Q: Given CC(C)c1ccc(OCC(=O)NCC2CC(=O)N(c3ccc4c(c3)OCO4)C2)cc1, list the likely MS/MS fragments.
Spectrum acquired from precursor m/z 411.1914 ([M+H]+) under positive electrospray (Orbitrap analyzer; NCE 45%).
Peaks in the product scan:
large (over 30%): [107.0490 [C7H7O+],138.0550 [C7H8NO2+],149.0961 [C10H13O+],150.0549 [C8H8NO2+],164.0706 [C9H10NO2+],200.0706 [C12H10NO2+],204.0656 [C11H10NO3+],218.0813 [C12H12NO3+],258.1000 [C14H14N2O3+]]
medium (5 to 30%): [93.0698 [C7H9+],121.0647 [C8H9O+],121.1011 [C9H13+],161.0961 [C11H13O+],188.0706 [C11H10NO2+],214.0861 [C13H12NO2+],247.1077 [C13H15N2O3+]]
